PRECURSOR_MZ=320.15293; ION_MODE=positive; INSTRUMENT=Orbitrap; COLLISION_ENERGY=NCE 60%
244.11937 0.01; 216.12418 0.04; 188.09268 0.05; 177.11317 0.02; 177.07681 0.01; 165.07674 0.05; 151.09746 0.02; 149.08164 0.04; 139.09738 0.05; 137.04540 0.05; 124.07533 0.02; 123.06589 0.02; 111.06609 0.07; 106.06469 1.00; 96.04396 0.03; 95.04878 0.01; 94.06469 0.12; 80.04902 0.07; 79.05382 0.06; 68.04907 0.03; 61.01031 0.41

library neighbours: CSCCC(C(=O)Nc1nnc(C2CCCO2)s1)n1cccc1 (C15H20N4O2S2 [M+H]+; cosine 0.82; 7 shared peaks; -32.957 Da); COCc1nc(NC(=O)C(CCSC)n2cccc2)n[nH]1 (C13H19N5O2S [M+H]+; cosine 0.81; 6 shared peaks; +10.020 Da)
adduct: [M+H]+
neutral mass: 319.1467
formula: C15H21N5OS
precursor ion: C15H22N5OS+
smiles: C1CC(c2nc(NC(=O)C(CCSC)n3cccc3)n[nH]2)C1
